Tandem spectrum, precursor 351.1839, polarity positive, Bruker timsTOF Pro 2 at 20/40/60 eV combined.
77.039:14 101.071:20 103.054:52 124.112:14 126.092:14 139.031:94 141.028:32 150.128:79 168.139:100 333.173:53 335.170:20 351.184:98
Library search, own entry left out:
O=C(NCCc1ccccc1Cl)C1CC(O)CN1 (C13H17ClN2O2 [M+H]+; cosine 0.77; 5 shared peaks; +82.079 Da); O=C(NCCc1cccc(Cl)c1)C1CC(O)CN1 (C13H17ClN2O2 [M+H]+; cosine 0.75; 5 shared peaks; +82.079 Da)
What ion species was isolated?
[M+H]+
Neutral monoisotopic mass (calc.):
350.1761
Give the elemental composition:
C19H27ClN2O2
Major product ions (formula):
333.173 C19H26ClN2O+, 168.139 C10H18NO+, 150.128 C10H16N+, 139.031 C8H8Cl+, 126.092 C7H12NO+, 124.112 C8H14N+, 103.054 C8H7+, 101.071 C4H9N2O+
Which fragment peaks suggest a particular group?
77.039 = phenyl
Structure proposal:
C=CCC1(O)CCN(C(C)C(=O)NC(C)c2ccc(Cl)cc2)CC1
